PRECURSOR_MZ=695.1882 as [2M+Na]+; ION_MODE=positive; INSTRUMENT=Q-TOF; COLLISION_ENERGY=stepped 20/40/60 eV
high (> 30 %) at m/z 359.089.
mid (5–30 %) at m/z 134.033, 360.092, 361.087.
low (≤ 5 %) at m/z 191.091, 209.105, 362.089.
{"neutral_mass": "336.0989", "formula": "C15H17ClN4O3", "fragments": "134.033 C4H5N3NaO+", "smiles": "Cn1cnnc1C1CN(C(=O)COc2ccccc2Cl)CCO1"}
